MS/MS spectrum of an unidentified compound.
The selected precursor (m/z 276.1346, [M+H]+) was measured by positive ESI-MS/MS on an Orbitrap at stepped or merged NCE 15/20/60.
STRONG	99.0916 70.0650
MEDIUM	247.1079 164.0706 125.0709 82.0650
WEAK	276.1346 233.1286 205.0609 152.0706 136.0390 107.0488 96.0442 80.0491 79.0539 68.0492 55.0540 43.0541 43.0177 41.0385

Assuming [M+H]+, subtracting the adduct gives 276.1346 - 1.0073 = 275.1273 Da for the neutral.
Mass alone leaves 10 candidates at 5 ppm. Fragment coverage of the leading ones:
C14H17N3O3 +1.2 ppm, 100%
C12H19F2N3S +2.0 ppm, 89%
C11H18FN3O4 -2.9 ppm, 81%
C9H18ClN7O +4.3 ppm, 80%
C8H18N7O2P +5.0 ppm, 85%
Annotation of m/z 125.0709 as C6H9N2O+ requires C14H17N3O3; C12H19F2N3S cannot supply it.
Final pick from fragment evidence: C14H17N3O3, at +1.2 ppm, RDBE 8.
Annotated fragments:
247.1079 C13H15N2O3+, loss of CH3N
125.0709 C6H9N2O+, loss of C8H9NO2
99.0916 C5H11N2+, loss of C9H7NO3
82.0650 C5H8N+, loss of C9H10N2O3
70.0650 C4H8N+, loss of C10H10N2O3; pyrrolinium (proline/pyrrolidine immonium)
Best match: O=C(Nc1cccc2c1OCCO2)NC1C2CNCC21 [C14H17N3O3]
